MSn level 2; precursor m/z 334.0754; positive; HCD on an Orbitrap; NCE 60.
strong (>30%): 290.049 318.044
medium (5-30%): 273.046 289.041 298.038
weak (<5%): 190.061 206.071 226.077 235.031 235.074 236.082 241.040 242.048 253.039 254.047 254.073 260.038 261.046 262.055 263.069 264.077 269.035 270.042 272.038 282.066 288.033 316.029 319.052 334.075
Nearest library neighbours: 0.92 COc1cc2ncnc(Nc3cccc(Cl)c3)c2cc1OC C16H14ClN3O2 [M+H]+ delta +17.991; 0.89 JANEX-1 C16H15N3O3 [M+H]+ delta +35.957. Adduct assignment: [M+H]+. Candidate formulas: C16H13ClFN3O2 (+0.3 ppm), C12H11F4N5S (+3.0 ppm), C18H12N3O2P (+4.2 ppm); 37 CHNOPSFCl formulas within 5 ppm. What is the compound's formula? C16H13ClFN3O2. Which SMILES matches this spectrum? COc1cc2ncnc(Nc3ccc(Cl)cc3F)c2cc1OC.
